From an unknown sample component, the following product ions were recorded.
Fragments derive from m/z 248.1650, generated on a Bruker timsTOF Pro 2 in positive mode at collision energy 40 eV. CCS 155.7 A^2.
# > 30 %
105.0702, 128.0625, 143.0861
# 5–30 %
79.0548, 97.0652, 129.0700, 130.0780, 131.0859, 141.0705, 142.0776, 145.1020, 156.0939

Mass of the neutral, [M+H]+ basis: 248.1650 - 1.0073 = 247.1577 Da
Formula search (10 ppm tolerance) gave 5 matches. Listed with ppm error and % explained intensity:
C15H21NO2 +2.0 ppm, 96%
C12H22FNO3 -2.6 ppm, 4%
C8H18FN7O +8.2 ppm, 65%
Preferred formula C15H21NO2 -- +2.0 ppm, RDBE 6, strongest fragment support.
Assign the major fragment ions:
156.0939 C12H12+, loss of C3H10NO2
143.0861 C11H11+, loss of C4H11NO2
142.0776 C11H10+, loss of C4H12NO2
141.0705 C11H9+, loss of C4H13NO2
129.0700 C10H9+, loss of C5H13NO2
128.0625 C10H8+, loss of C5H14NO2
105.0702 C8H9+, loss of C7H13NO2
Hence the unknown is CC(=O)NCC1(c2ccccc2C)CCOCC1, corresponding to C15H21NO2.
